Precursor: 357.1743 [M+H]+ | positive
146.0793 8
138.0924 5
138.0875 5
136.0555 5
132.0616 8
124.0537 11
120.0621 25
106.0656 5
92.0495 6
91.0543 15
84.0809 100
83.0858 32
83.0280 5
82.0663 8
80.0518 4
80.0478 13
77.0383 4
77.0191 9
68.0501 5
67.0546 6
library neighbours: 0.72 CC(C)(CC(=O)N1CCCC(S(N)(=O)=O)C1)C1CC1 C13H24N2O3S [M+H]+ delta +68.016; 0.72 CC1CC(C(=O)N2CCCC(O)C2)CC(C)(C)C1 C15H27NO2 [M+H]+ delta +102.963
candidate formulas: C11H20N10O4 (+0.3 ppm), C18H26ClFN2O2 (+1.0 ppm), C16H22F2N4O3 (+2.9 ppm), C10H23F2N8O2P (+5.8 ppm); 58 CHNOPSFCl formulas within 10 ppm
formula: C16H22F2N4O3
groups: carboxylic acid; amide; piperidine
smiles: CC1(C)CC(C(=O)N2CCC(n3nnc(C(=O)O)c3C(F)F)CC2)C1
instrument: Bruker timsTOF Pro 2
collision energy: 60 eV
ccs: 184.3
